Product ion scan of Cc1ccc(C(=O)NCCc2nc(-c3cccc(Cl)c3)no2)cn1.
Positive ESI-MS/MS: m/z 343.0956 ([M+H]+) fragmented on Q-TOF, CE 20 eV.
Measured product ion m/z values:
Abundant (>30%): 120.0446 343.0955
Less abundant (5-30%): 137.0711 149.0716 191.0813 207.0325
Low abundance (<5%): 92.0493
Collision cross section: 175.9
